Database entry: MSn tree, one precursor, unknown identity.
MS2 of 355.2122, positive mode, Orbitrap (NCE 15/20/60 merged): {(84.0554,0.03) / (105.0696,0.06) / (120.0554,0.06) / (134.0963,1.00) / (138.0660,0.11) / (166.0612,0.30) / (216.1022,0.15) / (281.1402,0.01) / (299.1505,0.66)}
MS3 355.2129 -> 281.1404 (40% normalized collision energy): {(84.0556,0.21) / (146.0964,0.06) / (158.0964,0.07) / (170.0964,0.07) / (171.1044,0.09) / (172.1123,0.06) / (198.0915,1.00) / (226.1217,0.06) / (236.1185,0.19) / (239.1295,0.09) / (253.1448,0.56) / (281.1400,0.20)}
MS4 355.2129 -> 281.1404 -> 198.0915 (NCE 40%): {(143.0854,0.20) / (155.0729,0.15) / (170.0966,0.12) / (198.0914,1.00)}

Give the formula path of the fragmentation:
C20H27N4O2+ -(C4H10O)-> C16H17N4O+ -(C3H5N3)-> C13H12NO+
1. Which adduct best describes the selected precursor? [M+H]+
2. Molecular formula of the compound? C20H26N4O2
3. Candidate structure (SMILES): Cc1cccc(N2CC(C(=O)Nc3ccnn3C(C)(C)C)CC2=O)c1C
